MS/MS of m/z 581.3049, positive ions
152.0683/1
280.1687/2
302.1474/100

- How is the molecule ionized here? [2M+Na]+
- Monoisotopic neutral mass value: 279.1583
- What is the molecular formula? C14H21N3O3
- Putative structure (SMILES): Cc1nn(C)c(C)c1CC(=O)N(CC(=O)O)CC1CC1
- MS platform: Bruker timsTOF Pro 2
- CE: 20 eV
- CCS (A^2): 228.4
